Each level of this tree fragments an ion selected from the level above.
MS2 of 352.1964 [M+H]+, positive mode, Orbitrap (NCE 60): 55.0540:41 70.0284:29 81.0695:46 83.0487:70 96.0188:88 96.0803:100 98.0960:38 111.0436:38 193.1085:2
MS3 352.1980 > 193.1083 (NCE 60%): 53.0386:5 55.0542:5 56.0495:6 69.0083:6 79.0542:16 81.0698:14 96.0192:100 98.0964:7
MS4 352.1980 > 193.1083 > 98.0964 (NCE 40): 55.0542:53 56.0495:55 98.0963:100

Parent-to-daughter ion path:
C16H26N5O4+ -(C7H13NO3)-> C9H13N4O+ -(C3HN3O)-> C6H12N+
Formula: C16H25N5O4
Smiles: COC1(C(=O)NC2CCN(C(=O)c3cn[nH]n3)C(C)C2)CCCOC1
